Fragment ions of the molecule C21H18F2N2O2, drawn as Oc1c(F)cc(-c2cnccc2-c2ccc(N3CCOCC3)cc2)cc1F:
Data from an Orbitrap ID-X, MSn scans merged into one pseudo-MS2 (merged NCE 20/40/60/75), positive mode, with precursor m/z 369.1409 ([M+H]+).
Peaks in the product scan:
369.1410 100
323.0994 16
311.0994 27
298.0917 17
297.0963 13
297.0912 10
297.0838 13
283.0808 9
282.0729 9
270.0729 9
269.0888 34
249.0824 12
